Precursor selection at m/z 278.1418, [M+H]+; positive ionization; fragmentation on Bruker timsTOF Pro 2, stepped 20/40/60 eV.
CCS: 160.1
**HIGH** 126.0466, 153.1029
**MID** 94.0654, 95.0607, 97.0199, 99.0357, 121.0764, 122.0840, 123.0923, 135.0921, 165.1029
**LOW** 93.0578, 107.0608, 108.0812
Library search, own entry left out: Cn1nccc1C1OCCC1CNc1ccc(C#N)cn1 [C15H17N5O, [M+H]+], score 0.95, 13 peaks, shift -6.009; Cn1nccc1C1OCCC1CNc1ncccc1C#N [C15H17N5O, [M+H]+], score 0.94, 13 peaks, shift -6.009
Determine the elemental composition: C13H16FN5O
What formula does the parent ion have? C13H17FN5O+
SMILES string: Cn1cc(C2OCCC2CNc2ncc(F)cn2)cn1
